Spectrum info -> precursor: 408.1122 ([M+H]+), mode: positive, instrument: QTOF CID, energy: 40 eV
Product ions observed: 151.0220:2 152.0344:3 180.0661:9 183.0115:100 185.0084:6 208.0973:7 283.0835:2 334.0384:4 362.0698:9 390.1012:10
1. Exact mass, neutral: 407.1039
2. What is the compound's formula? C19H21NO7S
3. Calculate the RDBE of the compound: 10
4. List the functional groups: carboxylic acid, amide, benzene ring
5. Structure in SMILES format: CCOc1cc(NC(=O)c2ccccc2S(C)(=O)=O)c(C(=O)O)cc1OCC
